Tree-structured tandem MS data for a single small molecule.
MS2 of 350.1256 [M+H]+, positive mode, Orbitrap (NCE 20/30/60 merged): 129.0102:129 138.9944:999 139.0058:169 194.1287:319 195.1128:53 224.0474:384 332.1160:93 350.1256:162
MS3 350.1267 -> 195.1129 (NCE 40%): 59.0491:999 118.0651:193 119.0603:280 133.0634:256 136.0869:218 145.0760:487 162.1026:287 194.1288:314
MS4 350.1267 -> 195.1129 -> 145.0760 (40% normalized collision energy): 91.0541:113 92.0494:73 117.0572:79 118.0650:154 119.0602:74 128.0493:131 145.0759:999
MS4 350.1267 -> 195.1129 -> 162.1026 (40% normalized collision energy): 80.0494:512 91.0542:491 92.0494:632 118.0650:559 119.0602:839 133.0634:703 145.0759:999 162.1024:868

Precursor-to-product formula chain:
C17H21ClN3O3+ -(C7H6ClNO)-> C10H15N2O2+ -(CH6O2)-> C9H9N2+
formula	C17H20ClN3O3
smiles	COCCn1cc(C2OCCC2NC(=O)c2ccc(Cl)cc2)cn1
